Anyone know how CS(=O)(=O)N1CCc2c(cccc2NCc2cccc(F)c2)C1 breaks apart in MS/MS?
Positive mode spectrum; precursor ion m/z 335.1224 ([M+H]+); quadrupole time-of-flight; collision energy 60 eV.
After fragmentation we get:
strong (>30%): 109.0452 [C7H6F+]
medium (5-30%): 83.0290 118.0654 [C8H8N+] 119.0734 [C8H9N+] 130.0657 [C9H8N+] 131.0729 [C9H9N+] 145.0766
weak (<5%): 89.0388 [C7H5+] 91.0544 [C7H7+] 117.0578 [C8H7N+] 211.0798 226.1029 [C15H13FN+]
Collision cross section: 175.6
